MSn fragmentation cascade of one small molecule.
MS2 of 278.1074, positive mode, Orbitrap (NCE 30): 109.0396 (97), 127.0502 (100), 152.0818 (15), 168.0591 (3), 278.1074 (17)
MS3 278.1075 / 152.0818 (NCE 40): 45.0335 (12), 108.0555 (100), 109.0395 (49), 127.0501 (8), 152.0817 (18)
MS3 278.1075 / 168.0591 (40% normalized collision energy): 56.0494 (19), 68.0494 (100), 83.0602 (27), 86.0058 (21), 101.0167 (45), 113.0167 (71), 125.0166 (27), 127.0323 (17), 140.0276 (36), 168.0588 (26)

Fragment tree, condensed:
C12H16N5OS+, minus C5H6N2S gives C7H10N3O+
C12H16N5OS+, minus C5H6N2O gives C7H10N3S+
ADDUCT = [M+H]+
FORMULA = C12H15N5OS
SMILES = C1CN(c2nccs2)CCN1C(=O)c1ccn(C)n1
